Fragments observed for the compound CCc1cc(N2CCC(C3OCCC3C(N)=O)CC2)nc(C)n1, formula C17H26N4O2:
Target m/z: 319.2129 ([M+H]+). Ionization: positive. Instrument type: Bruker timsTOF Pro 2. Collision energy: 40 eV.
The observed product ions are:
319.213 100
150.103 34
302.186 11
234.161 7
164.117 5
204.150 5
138.103 5
176.118 4
Collision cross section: 181.7
